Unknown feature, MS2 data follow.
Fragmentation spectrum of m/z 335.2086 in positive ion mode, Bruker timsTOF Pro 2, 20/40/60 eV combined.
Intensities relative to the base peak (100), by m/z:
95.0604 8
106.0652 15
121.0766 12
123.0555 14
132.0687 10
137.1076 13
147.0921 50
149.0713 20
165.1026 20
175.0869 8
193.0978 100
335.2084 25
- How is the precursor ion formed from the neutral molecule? [M+H]+
- Exact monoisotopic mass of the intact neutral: 334.2005
- Product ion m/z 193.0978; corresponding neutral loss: C7H14N2O
- What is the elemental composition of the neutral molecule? C17H26N4O3
- Substructures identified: amide, piperidine, pyrazole
- Proposed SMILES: CNC(=O)C1CCCN(C(=O)c2cn(C)nc2C2CCOCC2)C1
- What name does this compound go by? N-methyl-1-[1-methyl-3-(oxan-4-yl)-1H-pyrazole-4-carbonyl]piperidine-3-carboxamide
